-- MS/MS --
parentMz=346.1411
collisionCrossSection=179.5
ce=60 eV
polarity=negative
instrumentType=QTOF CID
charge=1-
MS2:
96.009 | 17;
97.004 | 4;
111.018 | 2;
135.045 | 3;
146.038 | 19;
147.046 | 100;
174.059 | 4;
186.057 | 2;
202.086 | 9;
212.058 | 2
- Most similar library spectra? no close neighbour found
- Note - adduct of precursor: [M-H]-
- Molecular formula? C17H21N3O5
- What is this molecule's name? 5-[2-(7,8-dimethoxy-2,3,4,5-tetrahydro-1H-3-benzazepin-3-yl)-2-oxoethyl]imidazolidine-2,4-dione
- Predicted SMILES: COc1cc2c(cc1OC)CCN(C(=O)CC1NC(=O)NC1=O)CC2
